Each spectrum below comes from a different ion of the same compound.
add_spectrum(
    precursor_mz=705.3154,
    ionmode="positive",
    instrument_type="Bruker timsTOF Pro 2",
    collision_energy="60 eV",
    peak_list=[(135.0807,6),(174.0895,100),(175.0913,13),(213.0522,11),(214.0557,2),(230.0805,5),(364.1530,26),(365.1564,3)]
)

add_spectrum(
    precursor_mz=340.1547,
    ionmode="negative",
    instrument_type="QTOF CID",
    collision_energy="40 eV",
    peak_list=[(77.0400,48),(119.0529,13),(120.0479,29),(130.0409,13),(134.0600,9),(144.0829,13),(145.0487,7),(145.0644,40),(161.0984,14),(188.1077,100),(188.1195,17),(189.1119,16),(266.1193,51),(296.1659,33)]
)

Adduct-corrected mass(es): 341.1631 from 705.3154 as [2M+Na]+, 341.1620 from 340.1547 as [M-H]-.
{"formula": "C20H23NO4", "fragments": "from the [2M+Na]+ precursor, 364.1530 C20H23NNaO4+; 230.0805 C13H12NO3+; 213.0522 C11H10NaO3+; 174.0895 C9H13NNaO+; 135.0807 C9H11O+", "smiles": "COc1ccccc1C(C)NC(=O)CC(C)(C(=O)O)c1ccccc1"}
